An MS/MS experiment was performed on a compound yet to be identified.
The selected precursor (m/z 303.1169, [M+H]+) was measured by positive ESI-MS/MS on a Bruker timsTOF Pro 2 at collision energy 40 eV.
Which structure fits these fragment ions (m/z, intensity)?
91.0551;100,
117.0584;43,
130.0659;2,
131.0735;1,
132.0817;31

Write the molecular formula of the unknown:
C16H18N2O2S
What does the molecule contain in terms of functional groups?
sulfonamide; benzene ring; pyridine
Identify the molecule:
1-phenyl-N-{[1-(pyridin-2-yl)cyclopropyl]methyl}methanesulfonamide
Please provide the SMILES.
O=S(=O)(Cc1ccccc1)NCC1(c2ccccn2)CC1
